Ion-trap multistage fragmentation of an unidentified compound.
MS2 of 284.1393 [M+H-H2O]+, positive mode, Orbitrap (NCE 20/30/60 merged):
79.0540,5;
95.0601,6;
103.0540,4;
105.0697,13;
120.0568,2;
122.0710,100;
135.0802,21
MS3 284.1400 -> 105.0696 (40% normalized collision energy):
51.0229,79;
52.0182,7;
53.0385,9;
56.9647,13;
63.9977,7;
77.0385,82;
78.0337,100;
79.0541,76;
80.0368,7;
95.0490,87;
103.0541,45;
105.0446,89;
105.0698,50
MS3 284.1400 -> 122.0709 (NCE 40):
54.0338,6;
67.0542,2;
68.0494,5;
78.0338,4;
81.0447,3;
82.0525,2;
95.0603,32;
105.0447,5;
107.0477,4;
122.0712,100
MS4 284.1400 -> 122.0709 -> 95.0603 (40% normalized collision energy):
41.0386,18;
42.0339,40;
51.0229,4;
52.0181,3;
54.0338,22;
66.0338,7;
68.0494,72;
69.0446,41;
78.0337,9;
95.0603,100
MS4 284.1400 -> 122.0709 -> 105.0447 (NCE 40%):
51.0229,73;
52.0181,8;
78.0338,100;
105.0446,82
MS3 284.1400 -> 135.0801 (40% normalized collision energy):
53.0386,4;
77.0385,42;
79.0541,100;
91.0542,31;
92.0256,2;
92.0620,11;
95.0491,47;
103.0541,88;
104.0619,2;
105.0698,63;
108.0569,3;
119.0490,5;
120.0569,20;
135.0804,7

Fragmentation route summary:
C16H18N3O2+ -(C8H9N3O2)-> C8H9+
C16H18N3O2+ -(C10H10O2)-> C6H8N3+ -(CHN)-> C5H7N2+
C16H18N3O2+ -(C10H10O2)-> C6H8N3+ -(H3N)-> C6H5N2+
C16H18N3O2+ -(C7H7N3O)-> C9H11O+
Molecular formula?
C16H19N3O3
Connectivity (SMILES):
Oc1ccc2c(c1)CN(C(=O)Nc1c(C)noc1CC)CC2
